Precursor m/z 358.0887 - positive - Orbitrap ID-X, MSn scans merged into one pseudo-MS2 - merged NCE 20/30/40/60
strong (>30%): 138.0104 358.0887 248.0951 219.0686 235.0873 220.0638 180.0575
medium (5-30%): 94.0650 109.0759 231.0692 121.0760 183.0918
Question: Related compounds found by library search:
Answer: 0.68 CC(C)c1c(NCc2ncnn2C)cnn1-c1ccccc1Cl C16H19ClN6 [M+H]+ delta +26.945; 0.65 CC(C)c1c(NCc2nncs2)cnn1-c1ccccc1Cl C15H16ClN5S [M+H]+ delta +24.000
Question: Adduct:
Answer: [M+H]+
Question: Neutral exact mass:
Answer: 357.0815
Question: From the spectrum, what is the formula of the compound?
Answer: C17H16ClN5S
Question: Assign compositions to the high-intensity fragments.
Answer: 248.0951 C13H15ClN3+, 235.0873 C12H14ClN3+, 219.0686 C12H12ClN2+
Question: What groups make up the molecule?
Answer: nitrile, benzene ring, pyrazole, thiazole, aryl chloride
Question: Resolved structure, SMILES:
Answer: CC(C)c1c(NCc2nc(C#N)cs2)cnn1-c1ccccc1Cl
Question: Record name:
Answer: 2-({[1-(2-chlorophenyl)-5-(propan-2-yl)-1H-pyrazol-4-yl]amino}methyl)-1,3-thiazole-4-carbonitrile
